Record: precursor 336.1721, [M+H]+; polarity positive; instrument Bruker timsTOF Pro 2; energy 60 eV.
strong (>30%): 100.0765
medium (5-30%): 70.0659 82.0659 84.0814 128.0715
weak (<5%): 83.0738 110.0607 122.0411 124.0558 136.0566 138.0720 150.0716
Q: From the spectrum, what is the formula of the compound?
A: C17H22FN3O3
Q: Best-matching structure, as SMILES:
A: c1cc(F)ccc1N1CCN(C(=O)CN2CCCC2C(=O)O)CC1
